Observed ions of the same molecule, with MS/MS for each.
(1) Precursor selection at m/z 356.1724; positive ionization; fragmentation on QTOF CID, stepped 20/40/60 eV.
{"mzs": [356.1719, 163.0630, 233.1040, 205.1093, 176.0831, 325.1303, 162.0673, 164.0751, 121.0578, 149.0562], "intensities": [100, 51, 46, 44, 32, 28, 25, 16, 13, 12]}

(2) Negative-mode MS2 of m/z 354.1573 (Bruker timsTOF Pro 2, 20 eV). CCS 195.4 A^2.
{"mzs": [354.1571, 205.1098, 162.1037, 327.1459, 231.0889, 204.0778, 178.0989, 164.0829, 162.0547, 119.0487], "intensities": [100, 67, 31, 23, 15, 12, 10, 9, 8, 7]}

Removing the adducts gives 355.1651 from 356.1724 as [M+H]+, 355.1646 from 354.1573 as [M-H]-.
1. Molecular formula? C18H21N5O3
2. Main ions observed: from the [M+H]+ precursor, 325.1303 C17H17N4O3+, 233.1040 C11H13N4O2+, 205.1093 C10H13N4O+, 176.0831 C9H10N3O+, 163.0630 C7H7N4O+
3. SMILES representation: N(C(=O)CN(CCC)c1ncnc2onc(C)c12)c1ccccc1OC
